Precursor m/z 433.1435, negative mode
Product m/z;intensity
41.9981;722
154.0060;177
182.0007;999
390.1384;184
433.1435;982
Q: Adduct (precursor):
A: [M-H]-
Q: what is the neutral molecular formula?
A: C21H24ClFN4O3
Q: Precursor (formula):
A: C21H23ClFN4O3-
Q: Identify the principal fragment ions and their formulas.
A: 390.1384 C20H22ClFN3O2-; 41.9981 CNO-
Q: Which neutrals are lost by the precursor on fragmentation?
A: CHNO (isocyanic acid) to 390.1384
Q: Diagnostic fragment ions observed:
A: 41.9981 = cyanate
Q: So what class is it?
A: Benzene and substituted derivatives / N-phenylureas
Q: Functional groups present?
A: amide; tertiary amine; urea; benzene ring; piperazine; aryl fluoride; aryl chloride
Q: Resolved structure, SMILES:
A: c1cc(F)ccc1CN1CCN(C(=O)COc2ccc(Cl)cc2NC(N)=O)C(C)C1
Q: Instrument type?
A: Orbitrap ID-X
Q: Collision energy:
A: NCE 15
